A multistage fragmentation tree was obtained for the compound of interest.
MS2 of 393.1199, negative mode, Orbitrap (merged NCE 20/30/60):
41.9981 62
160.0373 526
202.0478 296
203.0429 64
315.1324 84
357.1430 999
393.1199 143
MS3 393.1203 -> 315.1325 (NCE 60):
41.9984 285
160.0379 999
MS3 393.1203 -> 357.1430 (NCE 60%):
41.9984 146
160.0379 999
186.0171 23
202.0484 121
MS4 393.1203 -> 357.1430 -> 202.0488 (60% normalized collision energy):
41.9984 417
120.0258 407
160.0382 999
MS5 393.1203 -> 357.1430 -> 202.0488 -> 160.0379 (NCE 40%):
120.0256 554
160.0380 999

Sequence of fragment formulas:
C17H21ClF3N2O3- -(C2H3ClO)-> C15H18F3N2O2-
C17H21ClF3N2O3- -(ClH)-> C17H20F3N2O3- -(C8H13NO2)-> C9H7F3NO- -(C2H2O)-> C7H5F3N-
Selected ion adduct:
[M+Cl]-
What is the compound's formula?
C17H21F3N2O3
What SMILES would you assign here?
CC(=O)Nc1cc(C(=O)NC2CCC(CO)CC2)cc(C(F)(F)F)c1
